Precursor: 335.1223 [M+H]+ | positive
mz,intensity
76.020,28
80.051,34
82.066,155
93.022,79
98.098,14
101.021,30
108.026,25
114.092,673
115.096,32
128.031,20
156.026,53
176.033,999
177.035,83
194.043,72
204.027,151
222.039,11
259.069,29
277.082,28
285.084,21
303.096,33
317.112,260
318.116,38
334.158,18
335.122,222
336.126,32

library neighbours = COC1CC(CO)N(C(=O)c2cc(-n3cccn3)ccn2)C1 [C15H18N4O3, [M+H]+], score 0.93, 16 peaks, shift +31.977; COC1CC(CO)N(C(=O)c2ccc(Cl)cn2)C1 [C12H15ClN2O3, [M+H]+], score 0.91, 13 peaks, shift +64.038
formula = C14H17F3N2O4
fragments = 317.112 C14H16F3N2O3+, 303.096 C13H14F3N2O3+, 204.027 C8H5F3NO2+, 176.033 C7H5F3NO+, 114.092 C6H12NO+, 101.021 C2H4F3O+, 82.066 C5H8N+
smiles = COC1CC(CO)N(C(=O)c2ccc(OCC(F)(F)F)cn2)C1
name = [(2S,4R)-4-methoxy-1-[5-(2,2,2-trifluoroethoxy)pyridine-2-carbonyl]pyrrolidin-2-yl]methanol
instrument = Bruker timsTOF Pro 2
collision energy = stepped 20/40/60 eV
ccs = 173.6
